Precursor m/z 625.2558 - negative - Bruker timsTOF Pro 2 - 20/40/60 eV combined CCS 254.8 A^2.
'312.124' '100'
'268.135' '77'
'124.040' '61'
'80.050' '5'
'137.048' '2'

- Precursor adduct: [2M-H]-
- Computed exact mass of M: 313.1314
- Neutral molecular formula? C18H19NO4
- Which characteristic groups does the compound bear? carboxylic acid, amide, benzene ring, furan
- Connectivity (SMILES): Cc1cc(C(=O)O)oc1C(=O)NCC(c1ccccc1)C1CC1
